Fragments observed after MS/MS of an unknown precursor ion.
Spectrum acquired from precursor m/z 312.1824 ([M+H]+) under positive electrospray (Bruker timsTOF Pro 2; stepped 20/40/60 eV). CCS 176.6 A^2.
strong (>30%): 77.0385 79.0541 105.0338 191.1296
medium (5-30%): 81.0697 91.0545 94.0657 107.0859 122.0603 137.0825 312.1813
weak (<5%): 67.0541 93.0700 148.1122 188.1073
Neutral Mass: 311.1746
Diagnostic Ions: 105.0338 = benzoyl, 77.0385 = phenyl
Formula: C17H21N5O
Rdbe: 10
Smiles: O=C(NC1(c2nnn(CC3CC3)n2)CCCC1)c1ccccc1
